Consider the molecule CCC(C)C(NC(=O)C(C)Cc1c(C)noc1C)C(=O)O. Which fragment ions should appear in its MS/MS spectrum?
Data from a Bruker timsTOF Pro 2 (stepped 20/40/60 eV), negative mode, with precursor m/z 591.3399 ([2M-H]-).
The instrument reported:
abundant [over 30%]: 295.167
less abundant [5 to 30%]: 130.088 / 251.176
low abundance [up to 5%]: 97.066 / 138.092 / 142.124
CCS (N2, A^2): 241.2
